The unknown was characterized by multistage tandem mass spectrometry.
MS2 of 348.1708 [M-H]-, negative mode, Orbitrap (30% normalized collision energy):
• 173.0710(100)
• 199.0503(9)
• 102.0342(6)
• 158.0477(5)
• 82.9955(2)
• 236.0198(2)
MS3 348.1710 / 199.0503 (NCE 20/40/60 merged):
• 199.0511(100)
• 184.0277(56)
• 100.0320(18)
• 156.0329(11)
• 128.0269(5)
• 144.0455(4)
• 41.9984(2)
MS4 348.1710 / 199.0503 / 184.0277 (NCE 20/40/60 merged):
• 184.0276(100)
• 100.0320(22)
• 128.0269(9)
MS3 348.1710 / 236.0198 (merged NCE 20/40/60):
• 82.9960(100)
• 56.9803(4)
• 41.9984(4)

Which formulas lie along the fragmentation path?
C21H22N3O2-, minus C10H15N gives C11H7N2O2-, minus CH3 gives C10H4N2O2-
Formula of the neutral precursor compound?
C21H23N3O2
Structure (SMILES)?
CCCCc1ccc(NC(=O)Cc2nn(C)c(=O)c3ccccc23)cc1
